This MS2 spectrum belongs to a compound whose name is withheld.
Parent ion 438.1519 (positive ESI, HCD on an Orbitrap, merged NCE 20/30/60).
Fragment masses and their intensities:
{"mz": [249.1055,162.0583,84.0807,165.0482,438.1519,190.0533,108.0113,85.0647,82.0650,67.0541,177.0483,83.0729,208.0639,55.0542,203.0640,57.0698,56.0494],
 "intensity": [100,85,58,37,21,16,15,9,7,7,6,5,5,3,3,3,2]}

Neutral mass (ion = [M+H]+): 438.1519 - 1.0073 = 437.1446 Da.
Mass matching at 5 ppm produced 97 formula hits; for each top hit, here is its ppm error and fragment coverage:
C18H21F2N7O2S +0.2 ppm, 100%
C20H27N3O4S2 +0.7 ppm, 100%
C19H25FN5O2PS -1.0 ppm, 100%
C17H23ClF3N5O3 +1.1 ppm, 100%
Candidate C20H27N3O4S2 preferred (+0.7 ppm, RDBE 9); candidates such as C18H21F2N7O2S achieve the same coverage only with more heteroatom kinds.
Formulas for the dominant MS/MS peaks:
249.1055 C13H17N2OS+, loss of C7H11NO3S
190.0533 C7H12NO3S+, loss of C13H16N2OS
165.0482 C8H9N2S+, loss of C12H19NO4S
162.0583 C6H12NO2S+, loss of C14H16N2O2S
84.0807 C5H10N+, loss of C15H18N2O4S2; tetrahydropyridinium (piperidine type)
Formula C20H27N3O4S2 - structure Cc1cccc2sc(N(CC3CCCO3)C(=O)C3CCN(S(C)(=O)=O)CC3)nc12.
